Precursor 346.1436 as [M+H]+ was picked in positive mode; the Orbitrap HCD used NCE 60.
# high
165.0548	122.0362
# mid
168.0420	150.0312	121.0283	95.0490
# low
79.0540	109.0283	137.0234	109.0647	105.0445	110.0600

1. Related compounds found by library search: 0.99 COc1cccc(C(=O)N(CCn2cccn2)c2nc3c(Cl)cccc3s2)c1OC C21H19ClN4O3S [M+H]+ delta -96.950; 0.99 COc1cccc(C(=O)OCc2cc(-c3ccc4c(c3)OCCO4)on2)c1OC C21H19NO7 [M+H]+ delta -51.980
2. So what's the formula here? C22H19NO3
3. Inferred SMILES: COc1cccc(C(=O)Nc2ccc3c(c2)Cc2ccccc2-3)c1OC
